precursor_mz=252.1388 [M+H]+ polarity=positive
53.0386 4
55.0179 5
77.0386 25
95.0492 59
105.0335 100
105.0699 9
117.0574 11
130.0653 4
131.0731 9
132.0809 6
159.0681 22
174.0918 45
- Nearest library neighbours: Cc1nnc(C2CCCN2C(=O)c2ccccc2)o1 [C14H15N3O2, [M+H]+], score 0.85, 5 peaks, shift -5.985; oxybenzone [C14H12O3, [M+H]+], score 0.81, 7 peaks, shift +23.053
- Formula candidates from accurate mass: C9H19ClFN5 (+0.9 ppm), C17H17NO (+2.0 ppm), C7H15F2N7O (+3.6 ppm), C9H21N3O3S (+4.6 ppm); 5 CHNOPSFCl formulas within 5 ppm
- Determine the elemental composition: C17H17NO
- Assigned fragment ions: 174.0918 C11H12NO+; 159.0681 C10H9NO+; 117.0574 C8H7N+; 105.0335 C7H5O+; 77.0386 C6H5+
- Which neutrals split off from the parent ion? C6H6 (benzene) to 174.0918
- Which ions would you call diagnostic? 105.0335 = benzoyl; 77.0386 = phenyl
- Annotation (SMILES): Cc1ccc(C)c(NC=CC(=O)c2ccccc2)c1
- MS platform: Orbitrap ID-X
- CE: 60% (normalized)
